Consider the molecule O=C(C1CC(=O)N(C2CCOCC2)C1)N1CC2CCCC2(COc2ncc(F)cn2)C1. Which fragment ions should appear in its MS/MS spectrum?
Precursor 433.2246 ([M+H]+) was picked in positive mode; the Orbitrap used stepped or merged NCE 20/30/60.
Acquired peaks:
67.054[5%] C5H7+, 70.065[36%] C4H8N+, 79.054[5%] C6H7+, 107.085[19%] C8H11+, 114.091[23%] C6H12NO+, 115.030[16%] C4H4FN2O+, 124.112[80%] C8H14N+, 152.107[8%] C9H14NO+, 178.123[6%] C11H16NO+, 206.118[8%] C12H16NO2+, 235.144[14%] C13H19N2O2+, 237.160[5%] C13H21N2O2+, 319.202[20%] C18H27N2O3+, 320.141[61%] C16H19FN3O3+, 349.167[7%] C17H22FN4O3+, 433.224[100%] C22H30FN4O4+
